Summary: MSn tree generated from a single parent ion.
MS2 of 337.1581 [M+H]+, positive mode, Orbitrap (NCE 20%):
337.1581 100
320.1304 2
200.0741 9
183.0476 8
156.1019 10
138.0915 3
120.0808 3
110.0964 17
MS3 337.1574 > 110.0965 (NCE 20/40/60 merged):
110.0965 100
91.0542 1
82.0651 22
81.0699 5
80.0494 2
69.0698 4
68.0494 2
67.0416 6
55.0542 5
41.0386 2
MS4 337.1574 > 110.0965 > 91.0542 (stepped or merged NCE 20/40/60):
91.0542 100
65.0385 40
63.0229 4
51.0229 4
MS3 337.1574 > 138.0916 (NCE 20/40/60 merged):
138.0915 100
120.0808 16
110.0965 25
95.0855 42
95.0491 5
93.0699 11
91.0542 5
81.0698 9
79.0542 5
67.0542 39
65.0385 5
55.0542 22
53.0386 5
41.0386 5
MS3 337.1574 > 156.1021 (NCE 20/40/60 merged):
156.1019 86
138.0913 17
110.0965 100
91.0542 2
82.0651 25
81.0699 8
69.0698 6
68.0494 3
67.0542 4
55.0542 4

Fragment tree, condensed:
C17H25N2O3S+ -(C10H13NO3S)-> C7H12N+ -(H5N)-> C7H7+
C17H25N2O3S+ -(C9H13NO2S)-> C8H12NO+
{"formula": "C17H24N2O3S", "smiles": "CS(=O)(=O)c1ccccc1CCNC(=O)C12CCCC1NCC2"}
